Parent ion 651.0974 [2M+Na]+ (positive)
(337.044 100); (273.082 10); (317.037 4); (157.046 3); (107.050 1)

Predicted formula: C13H12F2N2O3S
Identify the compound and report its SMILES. Cc1cnc(S(=O)(=O)Cc2ccc(OC(F)F)cc2)nc1
Identified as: 2-{[4-(difluoromethoxy)phenyl]methanesulfonyl}-5-methylpyrimidine
Instrument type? Bruker timsTOF Pro 2
Which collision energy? stepped 20/40/60 eV
CCS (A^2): 282.4
